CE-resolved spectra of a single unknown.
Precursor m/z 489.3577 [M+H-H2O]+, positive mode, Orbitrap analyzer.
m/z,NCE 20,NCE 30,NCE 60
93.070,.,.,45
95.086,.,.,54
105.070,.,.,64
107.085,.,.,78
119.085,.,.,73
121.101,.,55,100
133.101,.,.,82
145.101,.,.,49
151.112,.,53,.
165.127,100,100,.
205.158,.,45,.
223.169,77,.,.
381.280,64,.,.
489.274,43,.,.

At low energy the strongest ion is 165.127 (C11H17O+), but at high energy 121.101 (C9H13+) outgrows it.
Major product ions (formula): 381.280 C26H37O2+, 223.169 C14H23O2+, 205.158 C14H21O+, 165.127 C11H17O+, 151.112 C10H15O+, 145.101 C11H13+, 133.101 C10H13+, 121.101 C9H13+. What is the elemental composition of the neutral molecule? C30H50O6. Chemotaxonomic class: Triterpenoids. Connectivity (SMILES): CC1CC(C(O)C(C)(C)O)OC2CC3(C)C4(C)CCC5C(C)(C)C(=O)CCC5(C)C4CCC3(O)C12O.
